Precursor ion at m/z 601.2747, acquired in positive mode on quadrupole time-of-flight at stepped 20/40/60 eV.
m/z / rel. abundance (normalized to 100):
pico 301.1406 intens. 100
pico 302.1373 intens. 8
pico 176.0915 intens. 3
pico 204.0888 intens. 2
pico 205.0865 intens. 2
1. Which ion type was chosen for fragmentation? [2M+H]+
2. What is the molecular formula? C14H16N6O2
3. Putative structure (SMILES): o1cccc1CNC(=O)Cc1c(C)nc2nc(N)nn2c1C
